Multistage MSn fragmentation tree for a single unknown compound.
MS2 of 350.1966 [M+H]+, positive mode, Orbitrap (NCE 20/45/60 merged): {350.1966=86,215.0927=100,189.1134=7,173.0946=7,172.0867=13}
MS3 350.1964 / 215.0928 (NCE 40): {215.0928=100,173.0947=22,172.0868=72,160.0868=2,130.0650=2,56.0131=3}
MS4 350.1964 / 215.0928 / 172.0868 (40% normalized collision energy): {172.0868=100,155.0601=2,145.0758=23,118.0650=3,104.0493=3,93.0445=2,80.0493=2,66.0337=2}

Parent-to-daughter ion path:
C20H24N5O+, minus C9H13N gives C11H11N4O+, minus CHNO gives C10H10N3+
Question: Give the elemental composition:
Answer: C20H23N5O
Question: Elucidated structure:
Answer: Cn1nc(-c2cccnc2)cc1CNC(=O)NCCCc1ccccc1
